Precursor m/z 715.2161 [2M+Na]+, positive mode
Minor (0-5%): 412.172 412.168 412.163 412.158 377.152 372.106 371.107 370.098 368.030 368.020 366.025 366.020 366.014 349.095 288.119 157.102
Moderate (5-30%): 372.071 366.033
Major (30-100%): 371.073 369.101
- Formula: C15H23ClN2O3S
- SMILES: CCN(CCCNC(=O)c1cc(C)c(C)cc1Cl)S(C)(=O)=O
- MS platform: Bruker timsTOF Pro 2
- Collision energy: stepped 20/40/60 eV
- Collision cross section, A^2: 253.4
